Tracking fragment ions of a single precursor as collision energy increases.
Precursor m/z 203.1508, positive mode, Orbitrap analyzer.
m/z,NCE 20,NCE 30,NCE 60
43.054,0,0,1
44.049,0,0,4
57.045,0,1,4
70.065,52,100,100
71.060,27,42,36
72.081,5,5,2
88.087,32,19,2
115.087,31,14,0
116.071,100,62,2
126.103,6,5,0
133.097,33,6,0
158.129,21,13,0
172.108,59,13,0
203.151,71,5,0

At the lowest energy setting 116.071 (C5H10NO2+) is the base peak; at the highest, 70.065 (C4H8N+) is.
Ion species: [M+H]+
Molecular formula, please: C8H18N4O2
Which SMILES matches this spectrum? CN=C(NC)NCCCC(N)C(=O)O
Name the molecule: Symmetric dimethylarginine
